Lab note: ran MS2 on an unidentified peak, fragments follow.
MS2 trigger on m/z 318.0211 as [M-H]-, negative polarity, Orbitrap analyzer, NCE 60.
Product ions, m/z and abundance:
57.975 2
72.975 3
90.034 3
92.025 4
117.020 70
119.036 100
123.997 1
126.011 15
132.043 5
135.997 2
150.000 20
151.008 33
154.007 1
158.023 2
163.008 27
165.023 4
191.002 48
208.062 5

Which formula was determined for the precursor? C13H9ClN5OS-. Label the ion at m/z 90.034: C6H4N-. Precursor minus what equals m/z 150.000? C8H7ClNO. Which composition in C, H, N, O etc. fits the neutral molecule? C13H10ClN5OS. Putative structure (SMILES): O=C(CSc1ncnc2nc[nH]c12)Nc1ccccc1Cl.
